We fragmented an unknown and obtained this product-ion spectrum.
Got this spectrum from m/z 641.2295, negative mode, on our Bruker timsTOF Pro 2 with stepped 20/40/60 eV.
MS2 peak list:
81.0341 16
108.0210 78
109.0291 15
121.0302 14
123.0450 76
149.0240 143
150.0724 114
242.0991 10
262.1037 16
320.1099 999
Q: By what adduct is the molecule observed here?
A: [2M-H]-
Q: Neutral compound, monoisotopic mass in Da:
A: 321.1176
Q: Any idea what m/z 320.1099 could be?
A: C17H16F2NO3-
Q: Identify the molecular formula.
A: C17H17F2NO3
Q: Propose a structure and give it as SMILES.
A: c1(O)ccccc1OCC(=O)NCC(C)c1ccc(F)cc1F
